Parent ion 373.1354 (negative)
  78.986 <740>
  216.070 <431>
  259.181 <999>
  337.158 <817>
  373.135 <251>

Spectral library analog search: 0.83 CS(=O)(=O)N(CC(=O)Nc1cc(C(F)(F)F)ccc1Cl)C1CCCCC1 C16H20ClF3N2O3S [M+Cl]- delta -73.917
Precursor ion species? [M+Cl]-
Empirical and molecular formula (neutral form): C17H26N2O3S
Product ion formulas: 337.158 C17H25N2O3S-; 259.181 C16H23N2O-; 216.070 C9H14NO3S-; 78.986 CH3O2S-
Losses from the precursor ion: ClH (hydrogen chloride) to 337.158
Identify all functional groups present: amide; sulfonamide; benzene ring
Proposed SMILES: Cc1ccc(C)c(NC(=O)CN(C2CCCCC2)S(C)(=O)=O)c1
Instrument: Orbitrap ID-X, MSn scans merged into one pseudo-MS2
CE: stepped or merged NCE 15/20/40/60
